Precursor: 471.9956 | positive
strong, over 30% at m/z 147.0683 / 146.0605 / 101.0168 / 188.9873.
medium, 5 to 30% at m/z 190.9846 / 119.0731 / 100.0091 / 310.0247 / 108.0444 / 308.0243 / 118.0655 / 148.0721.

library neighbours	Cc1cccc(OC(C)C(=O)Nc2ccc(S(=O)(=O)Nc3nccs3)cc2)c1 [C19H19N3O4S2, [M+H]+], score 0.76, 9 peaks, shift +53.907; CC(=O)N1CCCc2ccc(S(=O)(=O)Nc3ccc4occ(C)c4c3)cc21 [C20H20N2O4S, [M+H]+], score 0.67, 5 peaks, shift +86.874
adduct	[M+H]+
candidate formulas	C18H15Cl2N3O4S2 (+0.5 ppm), C10H9ClF6N7O2PS (+3.1 ppm), C17H7ClF4N5O3P (-5.9 ppm); 379 CHNOPSFCl formulas within 10 ppm
formula	C18H15Cl2N3O4S2
groups	amide, sulfonamide, benzene ring, thiazole, aryl chloride
smiles	S(=O)(=O)(Nc1nccs1)c1ccc(NC(=O)C(C)Oc2ccc(Cl)cc2Cl)cc1
instrument	Bruker timsTOF Pro 2
collision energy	40 eV
ccs	216.1
